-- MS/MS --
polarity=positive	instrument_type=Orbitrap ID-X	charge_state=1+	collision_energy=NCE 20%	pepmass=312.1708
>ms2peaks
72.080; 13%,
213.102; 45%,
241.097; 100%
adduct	[M+H]+
neutral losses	C4H9N (pyrrolidine) to 241.097
formula	C18H21N3O2
groups	amide, benzene ring, pyrrolidine
smiles	Cc1ccc(-c2ccc(=O)n(C(C)C(=O)N3CCCC3)n2)cc1
